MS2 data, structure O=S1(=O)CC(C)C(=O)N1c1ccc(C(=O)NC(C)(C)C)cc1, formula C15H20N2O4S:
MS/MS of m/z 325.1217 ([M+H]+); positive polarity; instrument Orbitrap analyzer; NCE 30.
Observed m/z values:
strong (>30%): 269.0589 [C11H13N2O4S+]
medium (5-30%): 226.0531 [C10H12NO3S+] 252.0324 [C11H10NO4S+]
